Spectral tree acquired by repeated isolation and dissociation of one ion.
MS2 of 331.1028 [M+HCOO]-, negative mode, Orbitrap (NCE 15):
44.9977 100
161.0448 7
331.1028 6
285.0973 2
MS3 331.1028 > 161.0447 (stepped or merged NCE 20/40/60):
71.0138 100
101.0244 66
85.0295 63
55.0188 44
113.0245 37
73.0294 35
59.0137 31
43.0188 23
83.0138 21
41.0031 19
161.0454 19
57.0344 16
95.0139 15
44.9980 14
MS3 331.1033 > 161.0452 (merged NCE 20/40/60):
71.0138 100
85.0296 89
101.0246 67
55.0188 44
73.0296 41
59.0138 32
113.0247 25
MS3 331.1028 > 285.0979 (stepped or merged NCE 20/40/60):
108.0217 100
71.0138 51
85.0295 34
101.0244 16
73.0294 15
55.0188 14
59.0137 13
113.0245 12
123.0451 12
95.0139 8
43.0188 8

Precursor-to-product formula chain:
C14H19O9- -(C8H10O4)-> C6H9O5-
C14H19O9- -(C8H10O4)-> C6H9O5-
C14H19O9- -(CH2O2)-> C13H17O7-
1. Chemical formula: C13H18O7
2. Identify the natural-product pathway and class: Shikimates and Phenylpropanoids; Phenylpropanoids (C6-C3); Cinnamic acids and derivatives
3. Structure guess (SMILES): COc1ccc(OC2OC(CO)C(O)C(O)C2O)cc1
4. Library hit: Methylarbutin
5. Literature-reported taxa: Arctostaphylos uva-ursi
